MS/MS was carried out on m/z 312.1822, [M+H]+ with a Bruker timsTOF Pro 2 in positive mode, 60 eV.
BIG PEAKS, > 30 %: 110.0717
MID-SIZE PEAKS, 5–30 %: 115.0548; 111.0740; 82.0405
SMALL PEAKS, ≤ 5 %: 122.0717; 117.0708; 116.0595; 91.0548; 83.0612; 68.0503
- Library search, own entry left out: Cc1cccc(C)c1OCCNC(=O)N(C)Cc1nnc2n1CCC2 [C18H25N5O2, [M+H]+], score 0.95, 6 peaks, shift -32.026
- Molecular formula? C17H21N5O
- Assign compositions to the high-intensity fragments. 122.0717 C6H8N3+; 115.0548 C9H7+; 110.0717 C5H8N3+; 82.0405 C3H4N3+
- Output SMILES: O=C(NCC(=C)c1ccccc1)N(C)Cc1nnc2n1CCC2
